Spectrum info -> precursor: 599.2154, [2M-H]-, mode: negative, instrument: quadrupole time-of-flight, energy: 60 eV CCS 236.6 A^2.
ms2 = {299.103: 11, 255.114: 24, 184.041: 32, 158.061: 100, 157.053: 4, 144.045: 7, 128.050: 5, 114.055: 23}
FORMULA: C16H16N2O4
SMILES: c12ccccc1n(CC(=O)N1CCC(C(=O)O)C1)ccc2=O
